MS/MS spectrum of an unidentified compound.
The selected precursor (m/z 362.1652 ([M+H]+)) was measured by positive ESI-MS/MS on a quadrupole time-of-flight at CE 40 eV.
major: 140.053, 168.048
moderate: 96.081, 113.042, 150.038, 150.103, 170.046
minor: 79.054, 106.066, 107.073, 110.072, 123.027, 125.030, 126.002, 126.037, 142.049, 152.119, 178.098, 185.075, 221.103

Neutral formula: C17H23N5O2S
SMILES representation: Cn1ccc(N2CCCC(NC(=O)c3scnc3C(C)(C)C)C2=O)n1
